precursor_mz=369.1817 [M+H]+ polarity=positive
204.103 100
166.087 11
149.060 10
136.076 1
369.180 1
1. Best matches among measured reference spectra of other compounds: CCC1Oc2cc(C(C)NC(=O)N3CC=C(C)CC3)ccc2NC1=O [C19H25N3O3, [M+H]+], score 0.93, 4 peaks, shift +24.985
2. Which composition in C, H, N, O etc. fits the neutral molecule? C21H24N2O4
3. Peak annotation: 204.103 C12H14NO2+, 166.087 C9H12NO2+, 149.060 C9H9O2+
4. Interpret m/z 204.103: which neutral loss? C9H11NO2
5. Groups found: amide; lactam; benzene ring
6. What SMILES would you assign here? C(C)Oc1ccccc1C(=O)NC(C)c1ccc2c(c1)OC(CC)C(=O)N2
7. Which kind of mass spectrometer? Bruker timsTOF Pro 2
8. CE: 20 eV
9. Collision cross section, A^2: 196.5
